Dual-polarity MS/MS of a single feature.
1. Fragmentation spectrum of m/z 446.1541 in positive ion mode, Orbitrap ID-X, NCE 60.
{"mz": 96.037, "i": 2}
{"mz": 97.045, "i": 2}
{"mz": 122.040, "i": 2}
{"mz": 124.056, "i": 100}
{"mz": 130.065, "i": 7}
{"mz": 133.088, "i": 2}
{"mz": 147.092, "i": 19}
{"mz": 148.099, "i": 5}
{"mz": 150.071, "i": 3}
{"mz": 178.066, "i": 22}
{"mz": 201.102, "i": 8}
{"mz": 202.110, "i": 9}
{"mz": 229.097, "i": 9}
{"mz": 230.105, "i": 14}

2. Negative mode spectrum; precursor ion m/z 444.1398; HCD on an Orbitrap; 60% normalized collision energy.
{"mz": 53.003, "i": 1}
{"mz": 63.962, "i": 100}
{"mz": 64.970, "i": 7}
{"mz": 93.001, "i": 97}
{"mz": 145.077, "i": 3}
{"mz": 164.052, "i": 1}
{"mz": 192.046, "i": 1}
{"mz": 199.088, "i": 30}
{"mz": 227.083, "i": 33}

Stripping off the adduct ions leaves 445.1468 from 446.1541 as [M+H]+; 445.1471 from 444.1398 as [M-H]-.
formula: C22H24FN3O4S
fragments: from the [M-H]- precursor, 227.083 C13H11N2O2-, 199.088 C12H11N2O-, 93.001 C2H5O2S-, 64.970 HO2S-, 63.962 O2S-
smiles: CCS(=O)(=O)N1CCCc2cc(NC(=O)C3CC(=O)N(c4ccc(F)cc4)C3)ccc21
